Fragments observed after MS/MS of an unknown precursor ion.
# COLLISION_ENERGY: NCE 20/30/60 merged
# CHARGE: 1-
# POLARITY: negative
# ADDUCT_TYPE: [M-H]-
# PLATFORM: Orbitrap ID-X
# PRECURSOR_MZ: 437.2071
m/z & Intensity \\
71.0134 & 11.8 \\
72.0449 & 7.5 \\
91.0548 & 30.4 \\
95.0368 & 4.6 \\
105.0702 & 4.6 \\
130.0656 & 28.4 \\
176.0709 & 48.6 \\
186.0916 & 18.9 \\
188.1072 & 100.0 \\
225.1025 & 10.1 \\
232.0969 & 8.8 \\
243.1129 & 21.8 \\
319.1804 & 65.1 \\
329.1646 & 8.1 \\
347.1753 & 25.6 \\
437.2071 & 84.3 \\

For [M-H]- the neutral molecule weighs 437.2071 + 1.0073 = 438.2144.
How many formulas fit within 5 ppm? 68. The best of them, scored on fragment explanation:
C19H31N6O4P -0.1 ppm, 100%
C20H31ClN6O3 -0.5 ppm, 100%
C25H30N2O5 -2.5 ppm, 100%
Rather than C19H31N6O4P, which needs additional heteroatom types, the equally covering C25H30N2O5 is selected (-2.5 ppm, RDBE 12).
Going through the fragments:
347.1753 C22H23N2O2-, loss of C3H6O3
319.1804 C21H23N2O-, loss of C4H6O4
243.1129 C14H15N2O2-, loss of C11H14O3
188.1072 C12H14NO-, loss of C13H15NO4
186.0916 C12H12NO-, loss of C13H17NO4
176.0709 C10H10NO2-, loss of C15H19NO3
130.0656 C9H8N-, loss of C16H21NO5
91.0548 C7H7-, loss of C18H22N2O5
71.0134 C3H3O2-, loss of C22H26N2O3
The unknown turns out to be quinapril; its formula is C25H30N2O5 and its SMILES is CCOC(=O)C(CCc1ccccc1)NC(C)C(=O)N1Cc2ccccc2CC1C(=O)O.
